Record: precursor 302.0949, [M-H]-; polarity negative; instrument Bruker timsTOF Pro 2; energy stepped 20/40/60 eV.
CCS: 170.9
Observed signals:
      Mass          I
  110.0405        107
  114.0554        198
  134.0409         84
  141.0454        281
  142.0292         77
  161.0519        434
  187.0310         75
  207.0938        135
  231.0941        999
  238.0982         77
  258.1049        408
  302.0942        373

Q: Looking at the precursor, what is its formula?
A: C15H13FN3O3-
Q: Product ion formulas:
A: 258.1049 C14H13FN3O-; 231.0941 C13H12FN2O-; 161.0519 C9H6FN2-; 141.0454 C9H5N2-; 114.0554 C5H8NO2-
Q: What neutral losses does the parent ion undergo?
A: CO2 (carbon dioxide) to 258.1049
Q: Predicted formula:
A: C15H14FN3O3
Q: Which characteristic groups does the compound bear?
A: carboxylic acid, amide, benzene ring, pyrrolidine, pyrazole, aryl fluoride
Q: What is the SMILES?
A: O=C(O)C1CCCN1C(=O)c1cnn(-c2ccccc2F)c1
